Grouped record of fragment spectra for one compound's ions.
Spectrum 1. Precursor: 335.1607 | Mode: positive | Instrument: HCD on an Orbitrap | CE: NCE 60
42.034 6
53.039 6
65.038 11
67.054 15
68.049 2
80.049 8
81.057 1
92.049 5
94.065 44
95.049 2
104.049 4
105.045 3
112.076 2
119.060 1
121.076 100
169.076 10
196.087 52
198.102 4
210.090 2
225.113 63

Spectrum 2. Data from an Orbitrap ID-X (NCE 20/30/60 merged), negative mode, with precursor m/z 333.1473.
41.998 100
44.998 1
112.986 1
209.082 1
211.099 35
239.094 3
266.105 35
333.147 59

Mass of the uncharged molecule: 334.1534 from 335.1607 as [M+H]+, 334.1546 from 333.1473 as [M-H]-.
Q: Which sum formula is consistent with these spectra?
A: C18H18N6O
Q: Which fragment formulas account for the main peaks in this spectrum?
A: from the [M+H]+ precursor, 225.113 C13H13N4+, 198.102 C12H12N3+, 196.087 C12H10N3+, 121.076 C7H9N2+, 80.049 C5H6N+
Q: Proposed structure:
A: c1cncc(-c2nc3c(c(NCc4nc(C5CC5)no4)n2)CCC3)c1
